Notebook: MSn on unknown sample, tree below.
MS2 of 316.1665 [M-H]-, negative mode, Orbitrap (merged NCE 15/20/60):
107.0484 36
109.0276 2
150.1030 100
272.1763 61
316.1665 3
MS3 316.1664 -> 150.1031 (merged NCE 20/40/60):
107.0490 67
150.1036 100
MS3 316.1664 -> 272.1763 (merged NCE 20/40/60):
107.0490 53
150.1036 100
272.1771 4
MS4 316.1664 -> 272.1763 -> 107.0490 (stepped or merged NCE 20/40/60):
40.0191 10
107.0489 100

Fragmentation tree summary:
C17H22N3O3- -(C9H10O3)-> C8H12N3-
C17H22N3O3- -(CO2)-> C16H22N3O- -(C11H17O)-> C5H5N3-
1. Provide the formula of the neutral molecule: C17H23N3O3
2. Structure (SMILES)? CC(C)Cc1ncc(NC(=O)C2(C(=O)O)CC3(CCC3)C2)cn1
